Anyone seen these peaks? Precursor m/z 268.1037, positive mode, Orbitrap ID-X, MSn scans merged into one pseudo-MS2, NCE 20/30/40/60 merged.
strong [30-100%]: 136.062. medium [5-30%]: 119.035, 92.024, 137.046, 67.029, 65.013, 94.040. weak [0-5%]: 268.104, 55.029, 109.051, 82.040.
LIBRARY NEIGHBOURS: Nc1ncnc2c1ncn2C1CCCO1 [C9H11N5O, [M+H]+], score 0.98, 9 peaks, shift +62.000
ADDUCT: [M+H]+
NEUTRAL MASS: 267.0968
FORMULA: C10H13N5O4
PRECURSOR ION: C10H14N5O4+
FRAGMENTS: 136.062 C5H6N5+; 119.035 C5H3N4+
NEUTRAL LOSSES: C5H8O4 (an anhydropentose) to 136.062
DIAGNOSTIC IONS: 136.062 = protonated adenine
NP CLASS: Carbohydrates > Nucleosides > Purine nucleos(t)ides
GROUPS: alcohol, imidazole, pyrimidine
SMILES: Nc1ncnc2c1ncn2C1OC(CO)C(O)C1O
REPORTED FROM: Crocus sativus, Ophiocordyceps sinensis, Panax ginseng, Isatis tinctoria and others
